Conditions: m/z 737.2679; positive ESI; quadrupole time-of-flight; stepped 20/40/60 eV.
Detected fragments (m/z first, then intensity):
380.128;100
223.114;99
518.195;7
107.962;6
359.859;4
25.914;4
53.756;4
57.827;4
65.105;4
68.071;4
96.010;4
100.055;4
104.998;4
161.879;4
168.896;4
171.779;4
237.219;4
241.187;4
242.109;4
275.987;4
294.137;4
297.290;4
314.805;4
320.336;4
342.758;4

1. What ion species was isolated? [2M+Na]+
2. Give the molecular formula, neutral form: C20H23NO3S
3. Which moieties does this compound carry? sulfonamide, benzene ring
4. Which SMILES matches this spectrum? CC1(S(=O)(=O)NC(c2ccccc2)c2ccc3c(c2)CCCO3)CC1
